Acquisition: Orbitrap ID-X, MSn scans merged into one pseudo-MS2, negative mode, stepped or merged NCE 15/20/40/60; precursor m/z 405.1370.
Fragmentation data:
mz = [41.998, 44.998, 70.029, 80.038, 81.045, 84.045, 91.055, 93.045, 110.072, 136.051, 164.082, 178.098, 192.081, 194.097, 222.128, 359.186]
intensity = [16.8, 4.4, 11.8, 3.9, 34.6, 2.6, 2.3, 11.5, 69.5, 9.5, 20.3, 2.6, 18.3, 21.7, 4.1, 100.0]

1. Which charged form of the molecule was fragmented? [M+Cl]-
2. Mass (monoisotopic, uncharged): 370.1681
3. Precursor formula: C24H22ClN2O2-
4. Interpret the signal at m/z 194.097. C14H12N-
5. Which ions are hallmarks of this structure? 41.998 = cyanate
6. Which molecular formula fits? C24H22N2O2
7. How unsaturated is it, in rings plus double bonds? 15
8. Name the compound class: Organoheterocyclic compounds / Indoles and derivatives
9. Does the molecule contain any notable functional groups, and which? amide, methoxy, benzene ring, indole
10. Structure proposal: O(C)c1cccc(C(=O)NCC(c2ccccc2)c2c[nH]c3ccccc23)c1
